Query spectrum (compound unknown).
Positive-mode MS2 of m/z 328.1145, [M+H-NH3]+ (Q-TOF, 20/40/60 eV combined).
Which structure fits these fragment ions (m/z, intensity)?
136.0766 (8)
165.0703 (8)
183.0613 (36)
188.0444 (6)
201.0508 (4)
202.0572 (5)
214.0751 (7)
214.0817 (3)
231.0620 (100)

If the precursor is [M+H-NH3]+, then M = 328.1145 + 16.0193 = 344.1338 Da.
Formula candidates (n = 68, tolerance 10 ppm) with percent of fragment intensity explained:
C10H20F3N6O2P +0.1 ppm, 100%
C19H18F2N2O2 +0.4 ppm, 100%
C14H16N8O3 -2.2 ppm, 100%
C12H15F3N8O +4.9 ppm, 100%
Tie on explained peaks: C19H18F2N2O2 vs C14H16N8O3. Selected C19H18F2N2O2 at +0.4 ppm, RDBE 11.
Product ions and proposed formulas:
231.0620 C14H9F2O+, loss of C5H7NO
202.0572 C13H8F2+, loss of C6H8NO2
201.0508 C13H7F2+, loss of C6H9NO2
188.0444 C12H6F2+, loss of C7H10NO2
165.0703 C13H9+, loss of C6H7F2NO2
Verdict: Cc1cc(F)ccc1-c1ccc(C(=O)N2CCCC2C(N)=O)cc1F (formula C19H18F2N2O2).
